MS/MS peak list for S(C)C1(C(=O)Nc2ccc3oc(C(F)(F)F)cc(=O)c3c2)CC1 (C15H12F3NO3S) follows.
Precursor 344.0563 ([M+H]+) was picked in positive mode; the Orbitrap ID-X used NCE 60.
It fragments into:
s (>30%): 44.9792 / 87.0260. m (5-30%): 46.9949 / 53.0384 / 58.9948 / 72.0025 / 85.0104. w (<5%): 45.0333 / 70.9949.
